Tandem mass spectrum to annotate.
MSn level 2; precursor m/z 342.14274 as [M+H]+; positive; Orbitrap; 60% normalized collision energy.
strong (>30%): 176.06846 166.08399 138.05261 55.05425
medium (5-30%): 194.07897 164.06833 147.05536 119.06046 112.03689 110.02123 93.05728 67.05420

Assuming [M+H]+, subtracting the adduct gives 342.14274 - 1.0073 = 341.1355 Da for the neutral.
My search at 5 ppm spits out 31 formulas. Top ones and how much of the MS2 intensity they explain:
C16H18F3N3O2 +1.0 ppm, 100%
C11H16FN9O3 -1.6 ppm, 100%
C14H15N9O2 +1.7 ppm, 100%
C12H20N7O3P -3.1 ppm, 100%
Fragment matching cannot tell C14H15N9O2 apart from C16H18F3N3O2; the correct formula is C16H18F3N3O2 (+1.0 ppm, RDBE 8).
Interpretation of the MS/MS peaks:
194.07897 C8H11F3NO+, loss of C8H8N2O
176.06846 C8H9F3N+, loss of C8H10N2O2
166.08399 C7H11F3N+, loss of C9H8N2O2
147.05536 C8H7N2O+, loss of C8H12F3NO
138.05261 C5H7F3N+, loss of C11H12N2O2
112.03689 C3H5F3N+, loss of C13H14N2O2
110.02123 C3H3F3N+, loss of C13H16N2O2
67.05420 C5H7+, loss of C11H12F3N3O2
55.05425 C4H7+, loss of C12H12F3N3O2
Cleaved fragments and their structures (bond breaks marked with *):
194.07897 *C(=O)C1CCN(CC(F)(F)F)CC1
166.08399 *C1CCN(CC(F)(F)F)CC1
147.05536 *N1CC(=O)Nc2ccccc21
Hence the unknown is O=C1CN(C(=O)C2CCN(CC(F)(F)F)CC2)c2ccccc2N1, corresponding to C16H18F3N3O2.
